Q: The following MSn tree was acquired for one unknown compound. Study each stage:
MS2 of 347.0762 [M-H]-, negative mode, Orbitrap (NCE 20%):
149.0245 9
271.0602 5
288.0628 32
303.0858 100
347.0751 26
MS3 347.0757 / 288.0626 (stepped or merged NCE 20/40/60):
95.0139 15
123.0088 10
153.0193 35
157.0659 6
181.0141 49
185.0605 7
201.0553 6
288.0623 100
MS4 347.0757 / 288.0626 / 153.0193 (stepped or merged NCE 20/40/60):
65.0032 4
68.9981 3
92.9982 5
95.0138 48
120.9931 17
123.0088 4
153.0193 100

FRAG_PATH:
C17H15O8-, minus C2H3O2 gives C15H12O6-, minus C8H7O2 gives C7H5O4-
Q: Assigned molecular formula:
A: C17H16O8
Q: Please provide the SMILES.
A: COC(=O)c1cc(OC)cc(O)c1Oc1cc(C)cc(O)c1C(=O)O
